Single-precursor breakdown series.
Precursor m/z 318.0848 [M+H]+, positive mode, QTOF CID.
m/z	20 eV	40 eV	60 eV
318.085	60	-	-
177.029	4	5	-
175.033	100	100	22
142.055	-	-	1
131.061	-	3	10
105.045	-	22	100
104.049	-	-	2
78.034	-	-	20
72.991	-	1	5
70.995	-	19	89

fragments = 175.033 C9H7N2S+, 78.034 C5H4N+
formula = C14H15N5S2
smiles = CC(C)c1nnc(NCc2csc(-c3ccccn3)n2)s1
